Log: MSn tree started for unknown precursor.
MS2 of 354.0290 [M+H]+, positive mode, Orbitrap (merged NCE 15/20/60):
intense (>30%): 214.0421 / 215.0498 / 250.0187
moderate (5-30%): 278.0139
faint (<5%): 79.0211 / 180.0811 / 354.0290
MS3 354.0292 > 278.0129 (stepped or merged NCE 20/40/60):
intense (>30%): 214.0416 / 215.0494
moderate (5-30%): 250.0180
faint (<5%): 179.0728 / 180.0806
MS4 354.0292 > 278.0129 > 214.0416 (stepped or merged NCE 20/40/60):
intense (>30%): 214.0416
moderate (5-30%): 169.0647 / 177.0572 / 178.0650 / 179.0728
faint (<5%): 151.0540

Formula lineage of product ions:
C16H14Cl2NO4+ -(C2H4O3)-> C14H10Cl2NO+ -(CHClO)-> C13H9ClN+
{"formula": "C16H13Cl2NO4", "name": "Aceclofenac", "smiles": "O=C(O)COC(=O)Cc1ccccc1Nc1c(Cl)cccc1Cl"}
